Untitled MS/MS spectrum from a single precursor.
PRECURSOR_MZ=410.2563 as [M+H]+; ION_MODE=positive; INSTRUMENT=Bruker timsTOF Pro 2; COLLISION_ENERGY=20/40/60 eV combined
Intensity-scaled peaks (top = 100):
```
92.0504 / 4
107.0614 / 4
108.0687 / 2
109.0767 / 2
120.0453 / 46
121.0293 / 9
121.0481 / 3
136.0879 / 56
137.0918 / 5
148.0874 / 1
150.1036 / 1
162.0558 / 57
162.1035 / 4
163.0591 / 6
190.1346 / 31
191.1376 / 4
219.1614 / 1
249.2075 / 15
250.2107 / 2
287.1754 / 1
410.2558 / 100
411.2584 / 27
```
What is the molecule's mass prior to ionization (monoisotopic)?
409.2478
Precursor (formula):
C23H32N5O2+
Key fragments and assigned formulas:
249.2075 C14H25N4+, 190.1346 C11H16N3+, 162.1035 C9H12N3+, 162.0558 C9H8NO2+, 136.0879 C7H10N3+, 120.0453 C7H6NO+, 107.0614 C6H7N2+, 92.0504 C6H6N+
Any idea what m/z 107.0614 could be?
C6H7N2+
Which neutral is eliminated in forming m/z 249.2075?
C9H7NO2
What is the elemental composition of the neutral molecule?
C23H31N5O2
How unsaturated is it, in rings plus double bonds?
11
Q: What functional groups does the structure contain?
amide; aniline nitrogen; benzene ring; piperidine; pyrimidine
SMILES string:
c1cc(C(=O)N(CCC)C2CCN(c3cc(C)nc(C)n3)CC2)ccc1NC(C)=O
Proposed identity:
N-[1-(2,6-dimethylpyrimidin-4-yl)piperidin-4-yl]-4-acetamido-N-propylbenzamide
